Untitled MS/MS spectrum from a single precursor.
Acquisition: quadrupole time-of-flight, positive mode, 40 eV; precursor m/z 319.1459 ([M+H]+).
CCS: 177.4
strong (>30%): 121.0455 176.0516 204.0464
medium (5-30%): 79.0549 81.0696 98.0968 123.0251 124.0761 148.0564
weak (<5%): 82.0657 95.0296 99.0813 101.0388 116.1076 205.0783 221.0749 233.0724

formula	C17H19FN2O3
smiles	CC1(C)C(O)CCN1C(=O)Cc1coc(-c2ccc(F)cc2)n1
name	2-[2-(4-fluorophenyl)-1,3-oxazol-4-yl]-1-(3-hydroxy-2,2-dimethylpyrrolidin-1-yl)ethan-1-one
